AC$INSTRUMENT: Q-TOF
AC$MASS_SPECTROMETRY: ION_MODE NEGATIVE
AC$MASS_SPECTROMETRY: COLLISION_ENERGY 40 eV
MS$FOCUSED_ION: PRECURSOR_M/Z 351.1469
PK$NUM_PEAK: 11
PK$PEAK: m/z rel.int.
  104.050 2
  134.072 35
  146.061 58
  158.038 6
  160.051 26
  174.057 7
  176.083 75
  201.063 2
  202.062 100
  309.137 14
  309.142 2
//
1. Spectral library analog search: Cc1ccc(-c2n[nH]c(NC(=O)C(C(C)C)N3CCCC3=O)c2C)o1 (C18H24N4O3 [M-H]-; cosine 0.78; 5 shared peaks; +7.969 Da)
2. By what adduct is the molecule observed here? [M-H]-
3. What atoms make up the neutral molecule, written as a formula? C19H20N4O3
4. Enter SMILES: CC(=O)Nc1ccc(C)c(C(=O)Nc2[nH]nc(-c3ccc(C)o3)c2C)c1
